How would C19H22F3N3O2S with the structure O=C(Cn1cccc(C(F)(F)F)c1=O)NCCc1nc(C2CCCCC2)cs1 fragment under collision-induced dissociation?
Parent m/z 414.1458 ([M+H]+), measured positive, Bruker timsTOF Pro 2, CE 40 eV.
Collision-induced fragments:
strong (>30%): 176.032 [C7H5F3NO+] 194.100 204.027
medium (5-30%): 148.037 [C6H5F3N+] 182.100 211.127 [C11H19N2S+]
weak (<5%): 112.022 [C5H6NS+] 146.022 [C6H3F3N+] 186.037
CCS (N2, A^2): 186.4
